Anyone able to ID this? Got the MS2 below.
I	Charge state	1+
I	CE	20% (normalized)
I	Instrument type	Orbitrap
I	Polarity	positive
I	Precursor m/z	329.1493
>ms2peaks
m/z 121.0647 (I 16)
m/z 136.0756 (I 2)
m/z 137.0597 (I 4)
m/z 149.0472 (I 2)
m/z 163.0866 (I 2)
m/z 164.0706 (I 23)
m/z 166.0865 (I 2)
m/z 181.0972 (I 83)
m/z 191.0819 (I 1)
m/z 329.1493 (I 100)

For [M+H]+ the neutral molecule weighs 329.1493 - 1.0073 = 328.1420.
Candidates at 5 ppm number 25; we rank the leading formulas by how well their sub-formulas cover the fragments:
C18H20N2O4 -0.9 ppm, 100%
C13H21ClN6O2 +1.7 ppm, 100%
C12H21N6O3P +2.3 ppm, 100%
C11H20N8O2S -3.0 ppm, 100%
Rather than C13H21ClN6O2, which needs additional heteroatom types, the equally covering C18H20N2O4 is selected (-0.9 ppm, RDBE 10).
Fragment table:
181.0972 C9H13N2O2+, loss of C9H8O2
164.0706 C9H10NO2+, loss of C9H11NO2
137.0597 C8H9O2+, loss of C10H12N2O2
121.0647 C8H9O+, loss of C10H12N2O3; methoxybenzyl
Identification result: N'-(2,3-dimethoxybenzylidene)-2-(4-methoxyphenyl)acetohydrazide (C18H20N2O4) with SMILES COc1ccc(CC(=O)NN=Cc2cccc(OC)c2OC)cc1.
